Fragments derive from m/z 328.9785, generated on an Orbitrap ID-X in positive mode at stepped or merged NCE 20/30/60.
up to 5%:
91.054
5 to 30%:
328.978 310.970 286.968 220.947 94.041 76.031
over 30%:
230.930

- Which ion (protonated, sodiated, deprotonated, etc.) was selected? [M+H]+
- Assigned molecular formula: C11H9IN2O2
- Identity: 3-iodo-N-(5-methyl-1,2-oxazol-3-yl)benzamide
- Elucidated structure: Cc1cc(NC(=O)c2cccc(I)c2)no1
